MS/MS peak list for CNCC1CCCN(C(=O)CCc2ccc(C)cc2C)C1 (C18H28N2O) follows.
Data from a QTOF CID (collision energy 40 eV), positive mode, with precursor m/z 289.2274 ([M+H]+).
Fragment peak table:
S (30-100%): [119.0859 [C9H11+] / 98.0969 [C6H12N+]]
M (5-30%): [129.1393 [C7H17N2+] / 258.1859 [C17H24NO+] / 133.1016 [C10H13+]]
W (0-5%): [91.0546 [C7H7+]]
CCS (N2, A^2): 164.0
